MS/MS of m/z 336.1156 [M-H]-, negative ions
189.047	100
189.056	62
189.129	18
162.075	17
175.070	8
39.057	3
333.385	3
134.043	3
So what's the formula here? C19H16FN3O2. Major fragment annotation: 175.070 C10H8FN2-. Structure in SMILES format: c1(-c2ccc(F)cc2)ccc(=O)n(CCC(=O)Nc2ccccc2)n1. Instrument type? Bruker timsTOF Pro 2. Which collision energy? 40 eV. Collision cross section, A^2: 195.5.
